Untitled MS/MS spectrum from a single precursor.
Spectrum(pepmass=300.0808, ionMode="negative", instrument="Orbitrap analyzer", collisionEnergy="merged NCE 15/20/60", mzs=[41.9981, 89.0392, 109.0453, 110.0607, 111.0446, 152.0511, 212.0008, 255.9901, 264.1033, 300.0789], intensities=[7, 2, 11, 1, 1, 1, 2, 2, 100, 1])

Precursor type [M+Cl]-; M(neutral) = 300.0808 - 34.9694 = 265.1114 Da.
Even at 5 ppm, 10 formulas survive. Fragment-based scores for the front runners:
C14H16FNO3 -0.1 ppm, 97%
C8H17FN5O2P +3.8 ppm, 96%
C17H15NO2 +4.2 ppm, 89%
The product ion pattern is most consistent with C14H16FNO3 (mass error -0.1 ppm, RDBE 7).
Key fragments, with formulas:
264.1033 C14H15FNO3-, loss of hydrogen chloride (ClH)
109.0453 C7H6F-, loss of C7H10ClNO3
41.9981 CNO-, loss of C13H16ClFO2; cyanate
Identified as Cc1ccc(F)cc1C(=O)NC1CCC(C(=O)O)C1 (molecular formula C14H16FNO3).
